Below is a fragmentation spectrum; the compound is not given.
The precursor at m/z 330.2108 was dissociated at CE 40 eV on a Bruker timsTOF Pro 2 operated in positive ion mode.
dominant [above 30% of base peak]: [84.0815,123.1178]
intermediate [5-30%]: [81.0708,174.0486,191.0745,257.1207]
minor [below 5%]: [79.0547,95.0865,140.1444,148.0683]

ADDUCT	[M+H]+
FORMULA	C15H25F2N5O
SMILES	CC1(C)CC(NC(=O)Nc2cnn(CC(F)F)c2)CC(C)(C)N1
